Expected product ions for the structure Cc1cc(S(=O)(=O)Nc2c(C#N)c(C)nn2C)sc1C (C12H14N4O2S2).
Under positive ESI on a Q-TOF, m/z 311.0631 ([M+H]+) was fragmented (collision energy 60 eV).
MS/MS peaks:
[77.039]=0.09; [78.048]=0.07; [97.011]=0.09; [99.027]=0.87; [108.056]=0.39; [111.026]=0.13; [127.021]=0.22; [135.067]=1.00
Collision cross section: 166.9
